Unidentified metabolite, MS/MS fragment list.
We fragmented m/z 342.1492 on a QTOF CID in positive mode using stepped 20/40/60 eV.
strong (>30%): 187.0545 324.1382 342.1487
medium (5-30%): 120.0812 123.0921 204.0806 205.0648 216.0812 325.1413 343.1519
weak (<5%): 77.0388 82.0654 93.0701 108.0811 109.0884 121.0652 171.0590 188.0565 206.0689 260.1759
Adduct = [M+H]+
Fragments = 324.1382 C15H22N3O3S+; 216.0812 C8H14N3O2S+; 123.0921 C7H11N2+; 120.0812 C8H10N+; 93.0701 C7H9+
Neutral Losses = H2O (water) to 324.1382
Formula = C15H23N3O4S
Rdbe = 6
Groups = carboxylic acid, sulfonamide, piperidine, imidazole
Smiles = CC(C)c1nc(S(=O)(=O)N2CCC3(CC2)CC3C(=O)O)cn1C
